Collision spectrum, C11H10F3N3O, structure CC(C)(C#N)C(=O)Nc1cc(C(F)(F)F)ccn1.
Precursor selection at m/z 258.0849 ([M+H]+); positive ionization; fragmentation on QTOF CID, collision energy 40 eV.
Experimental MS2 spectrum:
146.022   100;
189.028   52;
126.015   9;
164.032   8;
188.044   7;
163.048   4;
173.033   4
Collision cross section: 156.7
